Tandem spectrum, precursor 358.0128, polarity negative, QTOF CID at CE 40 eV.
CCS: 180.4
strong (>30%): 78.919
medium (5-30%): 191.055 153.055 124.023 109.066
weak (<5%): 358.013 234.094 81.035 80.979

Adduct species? [M-H]-
Top-ranked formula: C14H18BrNO3S
List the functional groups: carboxylic acid, amide, thiophene, aryl bromide
SMILES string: CN(Cc1csc(Br)c1)C(=O)C1CCCC(C(=O)O)C1
Compound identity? 3-{[(5-bromothiophen-3-yl)methyl](methyl)carbamoyl}cyclohexane-1-carboxylic acid
